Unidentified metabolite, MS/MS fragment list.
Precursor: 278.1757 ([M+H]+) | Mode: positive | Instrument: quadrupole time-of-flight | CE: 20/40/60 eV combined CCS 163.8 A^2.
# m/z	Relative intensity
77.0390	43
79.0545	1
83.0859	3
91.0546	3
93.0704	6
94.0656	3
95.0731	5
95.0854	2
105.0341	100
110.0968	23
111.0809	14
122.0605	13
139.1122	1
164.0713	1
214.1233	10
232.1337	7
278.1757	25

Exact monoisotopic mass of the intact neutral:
277.1678
Elemental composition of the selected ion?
C16H24NO3+
Propose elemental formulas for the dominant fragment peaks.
110.0968 C7H12N+, 105.0341 C7H5O+, 77.0390 C6H5+
Which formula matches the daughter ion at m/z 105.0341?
C7H5O+
Neutral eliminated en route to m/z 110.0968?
C9H12O3
Motif-indicating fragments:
105.0341 = benzoyl; 77.0390 = phenyl
Neutral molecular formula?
C16H23NO3
Anyone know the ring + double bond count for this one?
6
Functional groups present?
amide; alcohol; benzene ring
Canonical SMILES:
CCOC1CC(CO)(NC(=O)c2ccccc2)C1(C)C
